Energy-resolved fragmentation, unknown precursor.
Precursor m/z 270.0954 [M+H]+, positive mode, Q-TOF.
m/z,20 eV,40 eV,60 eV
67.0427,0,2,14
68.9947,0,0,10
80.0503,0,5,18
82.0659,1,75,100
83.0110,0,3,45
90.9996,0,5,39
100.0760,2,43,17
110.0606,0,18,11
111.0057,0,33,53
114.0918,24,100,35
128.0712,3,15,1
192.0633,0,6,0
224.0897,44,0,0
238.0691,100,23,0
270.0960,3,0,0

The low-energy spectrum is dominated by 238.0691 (C9H11F3NO3+), the high-energy spectrum by 82.0659 (C5H8N+).
FRAGMENTS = 238.0691 C9H11F3NO3+, 224.0897 C9H13F3NO2+, 128.0712 C6H10NO2+, 114.0918 C6H12NO+, 111.0057 C3H2F3O+, 110.0606 C6H8NO+, 100.0760 C5H10NO+, 90.9996 C3HF2O+
FORMULA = C10H14F3NO4
SMILES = COCC1(C(=O)O)CCCN1C(=O)CC(F)(F)F
NAME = 2-(methoxymethyl)-1-(3,3,3-trifluoropropanoyl)pyrrolidine-2-carboxylic acid
